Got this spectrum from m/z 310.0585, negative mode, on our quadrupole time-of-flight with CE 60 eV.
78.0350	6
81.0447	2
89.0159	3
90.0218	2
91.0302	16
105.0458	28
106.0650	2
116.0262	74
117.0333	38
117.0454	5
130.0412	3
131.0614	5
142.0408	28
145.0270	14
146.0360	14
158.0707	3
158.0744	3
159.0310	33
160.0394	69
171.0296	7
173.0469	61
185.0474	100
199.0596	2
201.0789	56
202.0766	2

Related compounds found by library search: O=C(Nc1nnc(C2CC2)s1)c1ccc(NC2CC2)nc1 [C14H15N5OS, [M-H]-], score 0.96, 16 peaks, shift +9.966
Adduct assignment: [M-H]-
Formula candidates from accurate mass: C13H17Cl2F2NO (+0.8 ppm), C12H11F2N5OS (+1.7 ppm), C14H9F4N3O (-7.7 ppm); 56 CHNOPSFCl formulas within 10 ppm
Determine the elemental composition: C12H11F2N5OS
Exercise: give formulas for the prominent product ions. 142.0408 C8H4N3-; 105.0458 C6H5N2-; 91.0302 C5H3N2-
Canonical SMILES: O=C(Nc1nnc(C(F)F)s1)c1ccc(NC2CC2)nc1
Compound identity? 6-(cyclopropylamino)-N-[5-(difluoromethyl)-1,3,4-thiadiazol-2-yl]pyridine-3-carboxamide
